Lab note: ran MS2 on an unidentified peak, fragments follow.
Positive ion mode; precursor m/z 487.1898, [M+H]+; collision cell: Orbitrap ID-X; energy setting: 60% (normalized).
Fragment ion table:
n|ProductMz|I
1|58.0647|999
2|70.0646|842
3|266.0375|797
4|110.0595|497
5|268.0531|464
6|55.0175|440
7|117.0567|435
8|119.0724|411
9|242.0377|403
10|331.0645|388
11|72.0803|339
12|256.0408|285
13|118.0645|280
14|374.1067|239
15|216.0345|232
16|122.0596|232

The [M+H]+ assignment implies a neutral mass of 487.1898 - 1.0073 = 486.1825 Da.
Considering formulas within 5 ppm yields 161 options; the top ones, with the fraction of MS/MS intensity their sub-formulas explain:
C20H29Cl2FN8O 0.0 ppm, 95%
C25H30N2O6S +0.1 ppm, 91%
C19H29ClFN8O2P +0.3 ppm, 100%
C17H26N8O9 +0.5 ppm, 91%
C26H26N6O2S -2.6 ppm, 100%
Result: C26H26N6O2S (-2.6 ppm, RDBE 17). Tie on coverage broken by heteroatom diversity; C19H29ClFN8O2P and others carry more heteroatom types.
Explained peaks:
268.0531 C14H10N3OS+, loss of C12H17N3O
266.0375 C14H8N3OS+, loss of C12H19N3O
110.0595 C6H8NO+, loss of C20H19N5OS
70.0646 C4H8N+, loss of C22H19N5O2S
58.0647 C3H8N+, loss of C23H19N5O2S
So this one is Olmutinib, C26H26N6O2S, with SMILES C=CC(=O)Nc1cccc(Oc2nc(Nc3ccc(N4CCN(C)CC4)cc3)nc3ccsc23)c1.
Predicted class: Piperazines
